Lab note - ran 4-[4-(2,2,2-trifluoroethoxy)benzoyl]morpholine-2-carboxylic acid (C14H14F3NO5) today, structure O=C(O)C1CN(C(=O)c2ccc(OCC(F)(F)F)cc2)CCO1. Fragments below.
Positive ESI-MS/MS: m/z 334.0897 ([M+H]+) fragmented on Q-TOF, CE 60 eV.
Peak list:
strong (>30%): 83.0291 92.0257 [C6H4O+] 111.0243 127.0356 [C7H5F2+] 203.0326 [C9H6F3O2+]
medium (5-30%): 77.0385 [C6H5+] 125.0400 175.0369 [C8H6F3O+]
CCS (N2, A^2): 171.2
